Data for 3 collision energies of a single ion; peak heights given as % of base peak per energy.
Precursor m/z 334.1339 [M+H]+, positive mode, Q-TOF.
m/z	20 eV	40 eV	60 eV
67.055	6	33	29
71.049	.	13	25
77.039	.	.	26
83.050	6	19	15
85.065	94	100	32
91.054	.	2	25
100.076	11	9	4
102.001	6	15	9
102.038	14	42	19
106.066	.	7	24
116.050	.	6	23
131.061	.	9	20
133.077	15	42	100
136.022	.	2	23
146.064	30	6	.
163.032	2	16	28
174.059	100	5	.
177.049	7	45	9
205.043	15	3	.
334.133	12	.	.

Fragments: 174.059 C7H12NO2S+; 146.064 C6H12NOS+; 106.066 C7H8N+; 102.038 C4H8NS+; 102.001 C3H4NOS+; 100.076 C5H10NO+; 91.054 C7H7+; 85.065 C5H9O+
Formula: C15H19N5O2S
Smiles: Cc1ccccc1-n1nnnc1SCC(=O)NCC1CCCO1
